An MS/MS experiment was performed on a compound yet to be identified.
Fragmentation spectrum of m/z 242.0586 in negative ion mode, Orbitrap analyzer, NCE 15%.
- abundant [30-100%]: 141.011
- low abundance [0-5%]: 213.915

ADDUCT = [M-H]-
FORMULA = C11H14ClNO3
SMILES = Cc1cc(Cl)ccc1OCCCC(=O)NO
NAME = Droxinostat
